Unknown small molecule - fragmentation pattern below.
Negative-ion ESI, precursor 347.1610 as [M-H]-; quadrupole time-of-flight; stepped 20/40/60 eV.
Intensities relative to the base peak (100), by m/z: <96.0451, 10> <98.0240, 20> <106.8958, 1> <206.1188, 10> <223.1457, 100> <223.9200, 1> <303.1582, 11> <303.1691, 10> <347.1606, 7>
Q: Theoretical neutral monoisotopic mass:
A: 348.1685
Q: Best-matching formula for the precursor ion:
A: C18H23N2O5-
Q: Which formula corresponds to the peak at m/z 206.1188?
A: C12H16NO2-
Q: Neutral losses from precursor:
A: CO2 (carbon dioxide) to 303.1691
Q: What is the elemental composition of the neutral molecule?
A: C18H24N2O5
Q: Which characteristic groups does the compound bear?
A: carboxylic acid; amide; lactam; furan
Q: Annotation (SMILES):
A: O=C(O)c1ccc(CNC(=O)C2CC(=O)N(C3CCCCCC3)C2)o1
